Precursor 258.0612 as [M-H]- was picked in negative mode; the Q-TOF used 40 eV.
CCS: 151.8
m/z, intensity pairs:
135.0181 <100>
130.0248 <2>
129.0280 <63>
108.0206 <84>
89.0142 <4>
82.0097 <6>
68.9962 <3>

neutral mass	259.0681
precursor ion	C9H7F3N5O-
fragments	135.0181 C4H2F3N2-; 108.0206 C4H2N3O-; 89.0142 C5HN2-; 68.9962 CF3-
formula	C9H8F3N5O
groups	amide, pyrazole, trifluoromethyl
smiles	O=C(Cn1ccc(C(F)(F)F)n1)Nc1cn[nH]c1
